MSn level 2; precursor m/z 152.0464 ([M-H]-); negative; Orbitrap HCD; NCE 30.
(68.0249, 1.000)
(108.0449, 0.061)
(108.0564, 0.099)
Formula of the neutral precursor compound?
C6H7N3O2
Elucidated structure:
c1cnn(C2(C(=O)O)CC2)n1
